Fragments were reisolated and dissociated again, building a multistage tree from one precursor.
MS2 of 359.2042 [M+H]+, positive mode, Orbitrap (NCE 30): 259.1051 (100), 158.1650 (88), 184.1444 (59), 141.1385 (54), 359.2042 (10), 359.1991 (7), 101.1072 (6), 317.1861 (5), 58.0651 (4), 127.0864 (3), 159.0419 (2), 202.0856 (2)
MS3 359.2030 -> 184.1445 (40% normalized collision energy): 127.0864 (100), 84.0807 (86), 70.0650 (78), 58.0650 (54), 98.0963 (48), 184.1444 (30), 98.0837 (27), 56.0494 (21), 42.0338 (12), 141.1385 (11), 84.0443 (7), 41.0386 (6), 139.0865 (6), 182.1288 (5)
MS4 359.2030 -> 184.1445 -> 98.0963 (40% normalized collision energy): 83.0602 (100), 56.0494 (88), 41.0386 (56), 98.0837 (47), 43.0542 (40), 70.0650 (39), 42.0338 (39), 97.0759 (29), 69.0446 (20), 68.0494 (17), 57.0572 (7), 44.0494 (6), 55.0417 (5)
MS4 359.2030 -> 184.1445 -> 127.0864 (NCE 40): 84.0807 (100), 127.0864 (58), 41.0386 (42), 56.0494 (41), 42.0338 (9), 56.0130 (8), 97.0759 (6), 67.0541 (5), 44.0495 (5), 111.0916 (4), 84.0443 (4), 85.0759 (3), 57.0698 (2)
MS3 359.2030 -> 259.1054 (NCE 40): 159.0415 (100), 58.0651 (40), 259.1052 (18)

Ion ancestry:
C17H26F3N4O+ -(C8H8F3N)-> C9H18N3O+ -(C3H6N2O)-> C6H12N+
C17H26F3N4O+ -(C8H8F3N)-> C9H18N3O+ -(C3H7N)-> C6H11N2O+
C17H26F3N4O+ -(C5H12N2)-> C12H14F3N2O+
Formula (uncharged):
C17H25F3N4O
Please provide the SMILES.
CC(CN1CCN(C)CC1)NC(=O)NCc1cccc(C(F)(F)F)c1
